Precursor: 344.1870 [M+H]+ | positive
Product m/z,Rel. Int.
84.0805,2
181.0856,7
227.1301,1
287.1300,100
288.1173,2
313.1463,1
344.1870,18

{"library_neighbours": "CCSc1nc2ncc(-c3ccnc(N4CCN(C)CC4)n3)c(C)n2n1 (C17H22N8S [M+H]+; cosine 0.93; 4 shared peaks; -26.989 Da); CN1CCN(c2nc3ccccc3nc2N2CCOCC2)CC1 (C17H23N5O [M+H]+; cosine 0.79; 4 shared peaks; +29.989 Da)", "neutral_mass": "343.1808", "candidate_formulas": "C17H26FNO5 (+0.6 ppm), C13H25N7O2S (+2.0 ppm), C14H27F2NO6 (-2.7 ppm), C18H22FN5O (-3.2 ppm), C18H27F2NOS (+4.6 ppm); 18 CHNOPSFCl formulas within 5 ppm", "formula": "C18H22FN5O", "precursor_ion": "C18H23FN5O+", "rdbe": "10", "smiles": "Cc1nc(N2CCN(C)CC2)nc(C)c1NC(=O)c1cccc(F)c1", "instrument": "Orbitrap ID-X", "collision_energy": "NCE 30%"}
